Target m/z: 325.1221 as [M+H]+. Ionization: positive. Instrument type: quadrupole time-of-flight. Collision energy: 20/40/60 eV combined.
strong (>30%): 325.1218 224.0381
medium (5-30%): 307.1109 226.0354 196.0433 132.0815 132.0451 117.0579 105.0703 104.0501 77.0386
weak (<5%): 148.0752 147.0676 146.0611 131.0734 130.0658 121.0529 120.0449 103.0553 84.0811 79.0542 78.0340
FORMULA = C15H20N2O4S
SMILES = O=C(c1cccc(N2CCCS2(=O)=O)c1)N1CCCC(O)C1
